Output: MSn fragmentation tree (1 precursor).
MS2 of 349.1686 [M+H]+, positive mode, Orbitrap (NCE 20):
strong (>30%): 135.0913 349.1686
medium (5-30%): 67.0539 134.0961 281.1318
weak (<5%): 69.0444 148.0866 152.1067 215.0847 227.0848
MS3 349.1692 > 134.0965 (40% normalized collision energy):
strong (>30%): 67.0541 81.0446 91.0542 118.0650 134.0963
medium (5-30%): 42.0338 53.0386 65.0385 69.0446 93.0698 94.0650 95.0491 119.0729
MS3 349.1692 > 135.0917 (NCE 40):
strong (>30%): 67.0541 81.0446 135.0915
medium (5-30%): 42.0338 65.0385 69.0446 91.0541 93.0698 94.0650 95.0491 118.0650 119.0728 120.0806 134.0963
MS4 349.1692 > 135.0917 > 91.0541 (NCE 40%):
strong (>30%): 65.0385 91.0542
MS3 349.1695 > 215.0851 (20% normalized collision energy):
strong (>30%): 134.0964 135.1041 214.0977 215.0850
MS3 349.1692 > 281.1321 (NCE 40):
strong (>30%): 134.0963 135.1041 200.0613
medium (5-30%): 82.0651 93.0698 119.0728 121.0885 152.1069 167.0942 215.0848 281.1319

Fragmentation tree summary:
C17H25N4O2S+ -(C8H13N3O2S)-> C9H12N+
C17H25N4O2S+ -(C9H14N2O2S)-> C8H11N2+ -(CH4N2)-> C7H7+
C17H25N4O2S+ -(C8H10N2)-> C9H15N2O2S+
C17H25N4O2S+ -(C3H4N2)-> C14H21N2O2S+
- Elemental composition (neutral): C17H24N4O2S
- Please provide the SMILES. c1cnn(CC2CC(NS(=O)(=O)c3ccc(C)c(N(C)C)c3)C2)c1
